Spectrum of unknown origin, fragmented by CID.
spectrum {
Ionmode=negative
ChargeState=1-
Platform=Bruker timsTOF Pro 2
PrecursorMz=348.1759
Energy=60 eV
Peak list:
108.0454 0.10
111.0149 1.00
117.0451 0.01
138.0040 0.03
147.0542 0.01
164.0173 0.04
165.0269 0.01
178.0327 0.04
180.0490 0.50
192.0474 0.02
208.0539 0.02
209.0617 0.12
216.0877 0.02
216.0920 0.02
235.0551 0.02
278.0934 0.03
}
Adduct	[M-H]-
Formula	C18H27N3O2S
Smiles	c1(C(=O)NCCN(C(C)C)C2CC2)sc(NC(=O)C2CC2)cc1C
